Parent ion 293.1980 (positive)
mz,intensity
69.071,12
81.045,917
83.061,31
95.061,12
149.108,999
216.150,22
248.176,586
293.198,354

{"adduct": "[M+H]+", "neutral_mass": "292.1899", "formula": "C15H24N4O2", "fragments": "248.176 C14H22N3O+, 149.108 C9H13N2+, 83.061 C4H7N2+, 81.045 C4H5N2+", "smiles": "COC1CC(C(N)=O)N(Cc2ccn(C3CCCC3)n2)C1", "name": "(2S,4S)-1-[(1-cyclopentyl-1H-pyrazol-3-yl)methyl]-4-methoxypyrrolidine-2-carboxamide", "instrument": "Bruker timsTOF Pro 2", "collision_energy": "20/40/60 eV combined"}
